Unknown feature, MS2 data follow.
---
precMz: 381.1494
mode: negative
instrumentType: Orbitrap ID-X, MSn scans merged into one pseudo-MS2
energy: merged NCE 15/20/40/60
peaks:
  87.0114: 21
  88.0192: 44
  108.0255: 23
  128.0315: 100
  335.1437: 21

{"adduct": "[M+HCOO]-", "formula": "C15H18F2N6O", "smiles": "CN(C)c1ncc(NC(=O)Nc2cc(F)cc(F)c2)c(N(C)C)n1"}
